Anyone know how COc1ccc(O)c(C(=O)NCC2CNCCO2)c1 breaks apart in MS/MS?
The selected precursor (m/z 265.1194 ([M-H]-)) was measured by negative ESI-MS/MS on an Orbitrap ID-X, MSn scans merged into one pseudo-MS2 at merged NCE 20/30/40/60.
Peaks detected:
-----
265.119  0.16
250.096  1.00
191.059  0.13
152.035  0.02
151.027  0.04
121.030  0.06
109.029  0.03
108.022  0.11
41.998  0.06
-----
